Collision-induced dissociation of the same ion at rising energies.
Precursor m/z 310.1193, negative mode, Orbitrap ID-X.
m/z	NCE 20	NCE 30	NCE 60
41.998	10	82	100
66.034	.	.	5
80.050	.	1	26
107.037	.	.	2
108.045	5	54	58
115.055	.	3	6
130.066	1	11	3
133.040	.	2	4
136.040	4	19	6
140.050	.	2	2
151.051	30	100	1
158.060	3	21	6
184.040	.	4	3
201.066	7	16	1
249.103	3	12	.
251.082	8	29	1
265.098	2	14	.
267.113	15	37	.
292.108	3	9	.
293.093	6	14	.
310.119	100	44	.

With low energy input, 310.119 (C17H16N3O3-) is the prominent product ion; with high energy input, 41.998 (CNO-) is.
{"adduct": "[M-H]-", "fragments": "293.093 C17H13N2O3-, 267.113 C16H15N2O2-, 265.098 C16H13N2O2-, 251.082 C15H11N2O2-, 249.103 C16H13N2O-, 201.066 C11H9N2O2-, 158.060 C10H8NO-, 151.051 C7H7N2O2-", "formula": "C17H17N3O3", "smiles": "Cc1cc(C(=O)N2Cc3ccccc3CC2C(N)=O)cc(=O)[nH]1"}
